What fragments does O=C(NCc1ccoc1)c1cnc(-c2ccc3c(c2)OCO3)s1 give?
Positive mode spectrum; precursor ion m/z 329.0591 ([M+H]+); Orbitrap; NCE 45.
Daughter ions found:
329.059 <5> <C16H13N2O4S+>
261.033 <8> <C12H9N2O3S+>
249.033 <22> <C11H9N2O3S+>
206.027 <100> <C10H8NO2S+>
204.011 <8> <C10H6NO2S+>
203.004 <4> <C10H5NO2S+>
194.027 <4>
176.016 <68> <C9H6NOS+>
165.000 <5>
148.021 <82> <C8H6NS+>
81.033 <14> <C5H5O+>
58.995 <4>
